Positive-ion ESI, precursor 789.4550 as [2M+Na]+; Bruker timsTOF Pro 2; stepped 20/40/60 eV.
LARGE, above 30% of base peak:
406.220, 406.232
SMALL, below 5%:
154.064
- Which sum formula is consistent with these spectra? C21H29N5O2
- Assign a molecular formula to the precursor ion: C42H58N10NaO4+
- Molecular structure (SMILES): c1(CN2CCC3(CC2)CCN(C(=O)Nc2cn(C)nc2OC)C3)ccccc1
